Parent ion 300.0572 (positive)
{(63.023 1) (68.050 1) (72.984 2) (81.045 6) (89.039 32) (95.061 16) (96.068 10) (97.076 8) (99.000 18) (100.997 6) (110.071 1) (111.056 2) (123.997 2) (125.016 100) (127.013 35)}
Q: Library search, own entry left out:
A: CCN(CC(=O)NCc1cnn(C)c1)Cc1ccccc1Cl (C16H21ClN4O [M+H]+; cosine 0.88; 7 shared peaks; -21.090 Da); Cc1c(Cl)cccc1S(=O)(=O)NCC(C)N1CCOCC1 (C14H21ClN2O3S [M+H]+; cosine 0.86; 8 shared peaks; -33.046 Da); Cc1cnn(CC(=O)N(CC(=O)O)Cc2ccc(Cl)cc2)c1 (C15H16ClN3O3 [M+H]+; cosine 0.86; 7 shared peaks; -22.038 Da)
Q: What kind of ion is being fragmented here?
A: [M+H]+
Q: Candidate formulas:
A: C20H10ClN (-0.8 ppm), C12H14ClN3O2S (+1.3 ppm), C8H15FN3O4PS (-1.9 ppm), C10H16ClFNO4P (+3.3 ppm); 55 CHNOPSFCl formulas within 10 ppm
Q: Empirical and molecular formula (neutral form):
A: C12H14ClN3O2S
Q: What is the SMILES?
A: N(Cc1ccccc1Cl)S(=O)(=O)c1cn(C)nc1C
Q: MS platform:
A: Bruker timsTOF Pro 2
Q: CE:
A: 60 eV
Q: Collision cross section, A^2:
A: 159.5
